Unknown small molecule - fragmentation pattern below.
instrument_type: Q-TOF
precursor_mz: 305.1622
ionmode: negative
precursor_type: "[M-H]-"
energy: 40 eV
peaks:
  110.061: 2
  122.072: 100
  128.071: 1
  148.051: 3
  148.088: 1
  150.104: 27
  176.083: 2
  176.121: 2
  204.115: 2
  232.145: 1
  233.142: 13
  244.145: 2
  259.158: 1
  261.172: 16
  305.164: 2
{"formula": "C15H22N4O3", "smiles": "CCn1nc(NC(=O)C2CCC(C(=O)O)NC2)cc1C1CC1"}
